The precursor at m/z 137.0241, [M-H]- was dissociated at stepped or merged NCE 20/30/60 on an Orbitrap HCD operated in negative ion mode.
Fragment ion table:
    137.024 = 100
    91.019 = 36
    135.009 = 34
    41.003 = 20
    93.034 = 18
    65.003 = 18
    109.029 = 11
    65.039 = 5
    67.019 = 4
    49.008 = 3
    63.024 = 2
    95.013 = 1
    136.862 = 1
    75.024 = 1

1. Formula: C7H6O3
2. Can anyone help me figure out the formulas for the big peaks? 109.029 C6H5O2-, 93.034 C6H5O-, 91.019 C6H3O-, 65.039 C5H5-
3. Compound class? Organooxygen compounds / Carbonyl compounds
4. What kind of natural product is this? Shikimates and Phenylpropanoids / Phenolic acids (C6-C1) / Simple phenolic acids
5. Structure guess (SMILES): Oc1ccc(C=O)c(O)c1
6. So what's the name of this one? 2,4-DIHYDROXYBENZALDEHYDE
